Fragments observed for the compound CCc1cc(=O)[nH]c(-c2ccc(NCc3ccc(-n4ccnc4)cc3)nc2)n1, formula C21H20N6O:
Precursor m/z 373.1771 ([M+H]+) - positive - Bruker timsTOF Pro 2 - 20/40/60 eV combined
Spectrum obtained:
tall at m/z 157.0768 [C10H9N2+] 158.0843 [C10H10N2+] 373.1780 [C21H21N6O+].
medium at m/z 130.0659 276.1259.
short at m/z 103.0550.
